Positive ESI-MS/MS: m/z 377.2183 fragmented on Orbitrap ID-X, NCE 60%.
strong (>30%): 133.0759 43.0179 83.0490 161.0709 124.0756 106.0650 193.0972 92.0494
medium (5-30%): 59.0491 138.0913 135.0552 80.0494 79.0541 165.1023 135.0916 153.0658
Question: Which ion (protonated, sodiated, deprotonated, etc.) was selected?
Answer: [M+H]+
Question: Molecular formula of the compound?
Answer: C19H28N4O4
Question: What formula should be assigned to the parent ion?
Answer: C19H29N4O4+
Question: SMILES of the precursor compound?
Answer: COCCn1nc2c(c1C(=O)NCCc1nc(C)oc1C)CC(C)OC2C
